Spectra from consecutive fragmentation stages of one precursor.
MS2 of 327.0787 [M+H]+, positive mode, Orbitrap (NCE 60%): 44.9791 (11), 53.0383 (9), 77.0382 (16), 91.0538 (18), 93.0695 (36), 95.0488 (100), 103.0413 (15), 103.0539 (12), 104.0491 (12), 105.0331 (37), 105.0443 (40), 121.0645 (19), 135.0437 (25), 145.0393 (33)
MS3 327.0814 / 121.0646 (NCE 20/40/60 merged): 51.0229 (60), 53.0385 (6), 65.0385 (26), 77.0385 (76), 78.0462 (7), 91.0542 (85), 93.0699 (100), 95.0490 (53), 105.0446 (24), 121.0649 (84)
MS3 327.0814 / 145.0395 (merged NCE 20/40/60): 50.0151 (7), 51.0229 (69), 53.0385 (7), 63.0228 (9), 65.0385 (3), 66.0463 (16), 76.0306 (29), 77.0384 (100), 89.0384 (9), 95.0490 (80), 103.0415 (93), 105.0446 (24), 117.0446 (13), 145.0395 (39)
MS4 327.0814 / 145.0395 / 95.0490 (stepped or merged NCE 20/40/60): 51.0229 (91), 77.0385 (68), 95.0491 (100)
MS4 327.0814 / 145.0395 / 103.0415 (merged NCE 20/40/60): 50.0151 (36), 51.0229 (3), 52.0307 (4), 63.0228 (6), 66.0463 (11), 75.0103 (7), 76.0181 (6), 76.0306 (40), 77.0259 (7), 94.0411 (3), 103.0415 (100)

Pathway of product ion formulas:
C17H15N2O3S+, minus C9H6N2O2S gives C8H9O+
C17H15N2O3S+, minus C9H10O2S gives C8H5N2O+, minus CNO gives C7H5N+
FORMULA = C17H14N2O3S
SMILES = Cc1ccc(O)c(C(=O)CSc2nnc(-c3ccccc3)o2)c1
